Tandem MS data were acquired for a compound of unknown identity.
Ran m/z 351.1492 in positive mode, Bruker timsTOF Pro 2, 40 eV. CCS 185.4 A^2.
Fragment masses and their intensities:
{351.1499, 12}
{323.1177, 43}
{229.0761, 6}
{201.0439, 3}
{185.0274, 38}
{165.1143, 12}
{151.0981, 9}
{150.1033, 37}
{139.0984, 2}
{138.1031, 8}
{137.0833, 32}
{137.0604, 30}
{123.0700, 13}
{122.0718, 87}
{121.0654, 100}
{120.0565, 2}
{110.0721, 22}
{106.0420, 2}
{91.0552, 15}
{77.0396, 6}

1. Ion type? [M+H]+
2. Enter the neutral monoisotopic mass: 350.1413
3. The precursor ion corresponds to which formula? C16H23N4O3S+
4. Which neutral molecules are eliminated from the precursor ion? C2H4 (ethylene) to 323.1177
5. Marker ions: 77.0396 = phenyl
6. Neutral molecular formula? C16H22N4O3S
7. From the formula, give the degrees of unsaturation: 8
8. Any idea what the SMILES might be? COc1ccc(S(=O)(=O)NCc2nnc(C3CCC3)n2C)c(C)c1
